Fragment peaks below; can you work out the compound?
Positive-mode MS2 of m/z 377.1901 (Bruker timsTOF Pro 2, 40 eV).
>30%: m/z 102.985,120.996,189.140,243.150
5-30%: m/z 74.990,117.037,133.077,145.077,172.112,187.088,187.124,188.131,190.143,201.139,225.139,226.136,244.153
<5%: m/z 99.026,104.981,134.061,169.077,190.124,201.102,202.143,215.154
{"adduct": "[M+H]+", "formula": "C20H28N2O3S", "smiles": "CC(C)Cn1ccc2cc(NC(=O)CCS(=O)(=O)C3CCCC3)ccc21"}
